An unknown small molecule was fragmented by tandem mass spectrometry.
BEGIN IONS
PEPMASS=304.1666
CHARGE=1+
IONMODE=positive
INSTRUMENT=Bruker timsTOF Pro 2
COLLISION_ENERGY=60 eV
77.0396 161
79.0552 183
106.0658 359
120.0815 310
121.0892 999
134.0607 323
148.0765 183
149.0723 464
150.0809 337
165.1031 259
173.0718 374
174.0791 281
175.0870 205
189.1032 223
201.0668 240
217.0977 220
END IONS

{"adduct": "[M+H]+", "formula": "C16H21N3O3", "smiles": "CC(C)c1ccc(C(=O)NC2CC(=O)N(C(C)C)C2=O)cn1"}
